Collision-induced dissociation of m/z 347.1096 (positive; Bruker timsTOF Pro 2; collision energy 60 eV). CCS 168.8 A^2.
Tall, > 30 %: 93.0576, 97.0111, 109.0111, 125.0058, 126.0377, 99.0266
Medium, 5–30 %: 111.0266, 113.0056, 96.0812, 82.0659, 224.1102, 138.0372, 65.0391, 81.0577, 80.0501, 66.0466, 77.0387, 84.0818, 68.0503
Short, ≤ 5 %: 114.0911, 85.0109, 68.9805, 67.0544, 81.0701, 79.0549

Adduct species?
[M+H]+
Neutral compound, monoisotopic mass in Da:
346.1021
Which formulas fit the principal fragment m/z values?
126.0377 C6H8NS+; 111.0266 C6H7S+; 109.0111 C6H5S+; 99.0266 C5H7S+; 97.0111 C5H5S+
Composition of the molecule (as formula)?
C14H22N2O4S2
Total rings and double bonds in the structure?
5
Assigned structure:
CC(=O)NCCc1ccc(S(=O)(=O)N2CC(C)C(CO)C2)s1
